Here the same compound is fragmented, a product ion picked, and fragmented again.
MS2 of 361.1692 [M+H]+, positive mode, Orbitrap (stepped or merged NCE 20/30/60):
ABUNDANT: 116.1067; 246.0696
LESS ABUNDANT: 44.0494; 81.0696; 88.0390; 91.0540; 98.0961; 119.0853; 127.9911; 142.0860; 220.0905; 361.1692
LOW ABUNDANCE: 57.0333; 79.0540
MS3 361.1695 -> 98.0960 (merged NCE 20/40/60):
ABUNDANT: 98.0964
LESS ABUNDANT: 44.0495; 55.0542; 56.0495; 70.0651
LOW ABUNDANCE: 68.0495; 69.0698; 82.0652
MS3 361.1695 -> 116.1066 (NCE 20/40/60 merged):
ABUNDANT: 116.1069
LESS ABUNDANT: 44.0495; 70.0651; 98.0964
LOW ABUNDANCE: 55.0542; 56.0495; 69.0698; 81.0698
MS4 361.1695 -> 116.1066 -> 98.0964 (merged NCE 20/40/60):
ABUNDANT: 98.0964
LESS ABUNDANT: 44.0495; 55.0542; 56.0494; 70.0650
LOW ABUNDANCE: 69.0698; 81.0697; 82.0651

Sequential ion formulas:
C18H25N4O2S+ -(C12H13N3O2S)-> C6H12N+
C18H25N4O2S+ -(C12H11N3OS)-> C6H14NO+ -(H2O)-> C6H12N+
{"formula": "C18H24N4O2S", "smiles": "CC(C)(c1ccccc1)c1nnc(NC(=O)N2CCCC(CO)C2)s1"}
